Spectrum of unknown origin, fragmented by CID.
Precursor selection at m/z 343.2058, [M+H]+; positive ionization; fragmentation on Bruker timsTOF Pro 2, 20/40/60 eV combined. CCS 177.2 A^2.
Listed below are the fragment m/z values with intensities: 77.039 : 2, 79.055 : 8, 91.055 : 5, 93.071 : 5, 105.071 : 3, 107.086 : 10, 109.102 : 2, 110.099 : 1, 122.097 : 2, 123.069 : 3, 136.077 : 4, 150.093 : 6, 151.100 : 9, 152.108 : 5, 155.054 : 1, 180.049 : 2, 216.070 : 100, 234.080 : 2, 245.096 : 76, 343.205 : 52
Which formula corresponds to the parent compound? C17H30N2O3S. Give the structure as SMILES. CC1(C)C(CNC(=O)N2CCCC3(CCS(=O)(=O)C3)C2)C1(C)C.
